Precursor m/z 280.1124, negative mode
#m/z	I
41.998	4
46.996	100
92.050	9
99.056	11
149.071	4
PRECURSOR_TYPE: [M-H]-
exact_mass_neutral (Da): 281.1198
Suggest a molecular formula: C13H19N3O2S
Translate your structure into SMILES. CNC(=O)c1cccc(NC(=O)C(N)CCSC)c1
Which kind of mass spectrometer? Orbitrap ID-X
Collision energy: 60% (normalized)
